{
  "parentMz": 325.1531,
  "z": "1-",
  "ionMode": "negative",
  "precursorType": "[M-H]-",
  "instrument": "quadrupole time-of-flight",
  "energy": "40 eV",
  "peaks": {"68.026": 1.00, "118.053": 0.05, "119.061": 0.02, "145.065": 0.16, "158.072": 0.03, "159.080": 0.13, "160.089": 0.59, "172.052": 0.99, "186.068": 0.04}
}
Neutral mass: 326.1604. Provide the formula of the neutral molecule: C15H18N8O. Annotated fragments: 159.080 C11H11O-, 158.072 C9H8N3-, 145.065 C10H9O-, 68.026 C2H2N3-. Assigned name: N-[4-methyl-3-(5-methyl-1H-1,2,3,4-tetrazol-1-yl)phenyl]-4-(1H-1,2,4-triazol-1-yl)butanamide. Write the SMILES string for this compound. Cc1ccc(NC(=O)CCCn2cncn2)cc1-n1nnnc1C.
